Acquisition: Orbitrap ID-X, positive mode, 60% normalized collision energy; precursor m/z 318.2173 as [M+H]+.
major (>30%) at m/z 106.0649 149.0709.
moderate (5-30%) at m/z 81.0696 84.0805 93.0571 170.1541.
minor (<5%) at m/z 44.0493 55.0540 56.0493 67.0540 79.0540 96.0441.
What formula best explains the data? C18H27N3O2
Elucidated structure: C1CN(C(=O)NCCc2cccnc2)CCC1C1CCOCC1
